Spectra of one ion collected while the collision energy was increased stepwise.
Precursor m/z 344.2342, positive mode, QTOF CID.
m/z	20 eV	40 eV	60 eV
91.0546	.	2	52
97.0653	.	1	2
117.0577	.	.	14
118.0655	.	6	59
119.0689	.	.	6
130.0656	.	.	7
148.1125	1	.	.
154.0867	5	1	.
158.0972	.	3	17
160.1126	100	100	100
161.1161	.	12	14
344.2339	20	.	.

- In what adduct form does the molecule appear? [M+H]+
- What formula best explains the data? C20H29N3O2
- Structure, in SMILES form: CN(Cc1ccccc1N1CCCC1)C(=O)CNC(=O)C1CCCC1
